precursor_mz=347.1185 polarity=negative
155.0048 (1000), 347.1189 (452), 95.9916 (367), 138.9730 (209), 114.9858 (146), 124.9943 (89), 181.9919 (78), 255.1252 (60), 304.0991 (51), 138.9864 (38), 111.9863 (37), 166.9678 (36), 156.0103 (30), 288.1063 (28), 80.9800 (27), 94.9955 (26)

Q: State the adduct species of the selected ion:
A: [M-H]-
Q: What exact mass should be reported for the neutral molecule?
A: 348.1256
Q: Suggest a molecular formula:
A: C16H20N4O3S
Q: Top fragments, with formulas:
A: 181.9919 C7H4NO3S-, 166.9678 C6HNO3S-, 138.9864 C6H3O2S-, 138.9730 C5HNO2S-, 111.9863 C4H2NOS-, 95.9916 C4H2NS-
Q: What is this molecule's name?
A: methyl 5-{[4-(1-methyl-1H-pyrazol-5-yl)piperidine-1-carbonyl]amino}thiophene-3-carboxylate
Q: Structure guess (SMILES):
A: COC(=O)c1csc(NC(=O)N2CCC(c3ccnn3C)CC2)c1
Q: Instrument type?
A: Bruker timsTOF Pro 2
Q: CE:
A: 40 eV
Q: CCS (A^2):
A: 191.2
